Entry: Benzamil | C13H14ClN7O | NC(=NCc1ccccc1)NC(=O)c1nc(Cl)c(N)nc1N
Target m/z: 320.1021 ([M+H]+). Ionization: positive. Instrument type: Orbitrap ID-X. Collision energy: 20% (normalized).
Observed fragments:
peak_mz, INTENSITY, label
91.0541, 16.9, C7H7+
108.0806, 2.2, 
150.1024, 85.7, C8H12N3+
171.0068, 12.7, C5H4ClN4O+
188.0331, 5.6, C5H7ClN5O+
189.0171, 29.7, 
303.0753, 7.5, C13H12ClN6O+
320.1016, 100.0, C13H15ClN7O+
